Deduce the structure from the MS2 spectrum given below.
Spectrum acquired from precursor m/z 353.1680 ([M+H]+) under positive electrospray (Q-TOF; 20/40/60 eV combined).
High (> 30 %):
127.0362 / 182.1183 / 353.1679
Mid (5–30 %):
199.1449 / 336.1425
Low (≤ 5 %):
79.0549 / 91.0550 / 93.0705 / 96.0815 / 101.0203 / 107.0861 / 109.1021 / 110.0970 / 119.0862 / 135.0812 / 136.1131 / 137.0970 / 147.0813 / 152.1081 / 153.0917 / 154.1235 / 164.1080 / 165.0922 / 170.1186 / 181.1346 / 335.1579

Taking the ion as [M+H]+, the neutral mass is 353.1680 - 1.0073 = 352.1607 Da.
Candidate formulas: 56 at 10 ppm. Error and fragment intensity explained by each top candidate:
C13H20N8O4 -0.1 ppm, 100%
C11H22F2N8OS +0.5 ppm, 100%
C18H22F2N2O3 +2.5 ppm, 100%
C18H25FN2O2S -3.8 ppm, 100%
No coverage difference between C18H22F2N2O3 and C13H20N8O4 was observed; formula = C18H22F2N2O3 (+2.5 ppm, RDBE 8).
Candidate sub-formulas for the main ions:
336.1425 C18H20F2NO3+, loss of ammonia (H3N)
199.1449 C10H19N2O2+, loss of C8H4F2O
127.0362 C7H5F2+, loss of C11H18N2O3
Structural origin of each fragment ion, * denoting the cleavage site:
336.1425 *C(=O)C1CCOC1C1CCN(C(=O)Cc2ccc(F)cc2F)CC1
199.1449 *N1CCC(C2OCCC2C(N)=O)CC1
127.0362 *Cc1ccc(F)cc1F
Solution: (2R,3S)-2-{1-[2-(2,4-difluorophenyl)acetyl]piperidin-4-yl}oxolane-3-carboxamide (C18H22F2N2O3), SMILES NC(=O)C1CCOC1C1CCN(C(=O)Cc2ccc(F)cc2F)CC1.
